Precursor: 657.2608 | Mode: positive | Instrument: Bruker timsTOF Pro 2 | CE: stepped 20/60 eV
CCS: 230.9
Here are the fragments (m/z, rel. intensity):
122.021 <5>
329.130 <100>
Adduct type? [2M+H]+. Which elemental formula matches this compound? C15H21FN2O3S.
